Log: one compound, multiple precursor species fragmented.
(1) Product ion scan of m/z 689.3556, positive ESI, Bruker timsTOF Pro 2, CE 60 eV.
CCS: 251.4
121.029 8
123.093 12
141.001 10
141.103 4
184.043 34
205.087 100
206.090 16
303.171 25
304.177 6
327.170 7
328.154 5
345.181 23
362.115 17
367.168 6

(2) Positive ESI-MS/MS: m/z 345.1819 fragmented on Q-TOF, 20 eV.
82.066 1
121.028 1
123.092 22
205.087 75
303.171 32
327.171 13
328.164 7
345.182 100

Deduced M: 344.1742 from 689.3556 as [2M+H]+; 344.1746 from 345.1819 as [M+H]+.
Q: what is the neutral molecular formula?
C19H24N2O4
Assigned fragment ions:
from the [2M+H]+ precursor, 345.181 C19H25N2O4+; 303.171 C17H23N2O3+; 205.087 C12H13O3+; 123.093 C7H11N2+; 121.029 C7H5O2+
Tentative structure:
O=C1CC2CCC(CN1)N2C(=O)c1cccc(OCC2CCCO2)c1
